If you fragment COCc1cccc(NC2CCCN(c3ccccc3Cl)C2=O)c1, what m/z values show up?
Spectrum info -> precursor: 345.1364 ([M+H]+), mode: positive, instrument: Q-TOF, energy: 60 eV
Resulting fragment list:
intense, above 30% of base peak: 117.058 [C8H7N+]	130.066 [C9H8N+]	138.011 [C7H5ClN+]	143.074 [C10H9N+]	144.081 [C10H10N+]	180.058 [C10H11ClN+]
moderate, 5-30%: 89.039 [C7H5+]	91.055 [C7H7+]	106.065 [C7H8N+]	107.073 [C7H9N+]	111.000 [C6H4Cl+]	115.055 [C9H7+]	116.060	140.026 [C7H7ClN+]	142.066 [C10H8N+]	157.089 [C11H11N+]	158.097 [C11H12N+]	159.104 [C11H13N+]	178.042 [C10H9ClN+]
